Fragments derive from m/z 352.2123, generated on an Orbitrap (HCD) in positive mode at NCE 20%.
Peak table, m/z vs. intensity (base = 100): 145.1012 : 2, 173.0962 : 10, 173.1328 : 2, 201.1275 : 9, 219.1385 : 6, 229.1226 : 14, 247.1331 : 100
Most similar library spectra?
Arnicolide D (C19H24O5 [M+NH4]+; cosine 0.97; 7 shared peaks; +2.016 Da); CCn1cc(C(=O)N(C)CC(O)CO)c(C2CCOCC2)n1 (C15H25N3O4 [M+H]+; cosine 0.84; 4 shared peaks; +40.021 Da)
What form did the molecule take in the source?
[M+NH4]+
Which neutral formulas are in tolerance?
C20H30S2 (-1.3 ppm), C19H26O5 (+1.3 ppm), C12H23F5N4O (-2.2 ppm), C9H24F2N6O5 (+2.5 ppm), C12H24ClFN8 (-3.5 ppm); 16 CHNOPSFCl formulas within 5 ppm
Composition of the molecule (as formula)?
C19H26O5
Major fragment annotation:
247.1331 C15H19O3+, 229.1226 C15H17O2+, 219.1385 C14H19O2+, 201.1275 C14H17O+, 173.0962 C12H13O+
Sum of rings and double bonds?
7
What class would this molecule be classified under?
Terpene lactones
Assign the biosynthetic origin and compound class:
Terpenoids > Sesquiterpenoids
Any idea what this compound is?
Arnicolide C
2D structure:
CC(C)C(=O)OC1C2C(CC(C)C3C=CC(=O)C31C)OC(=O)C2C
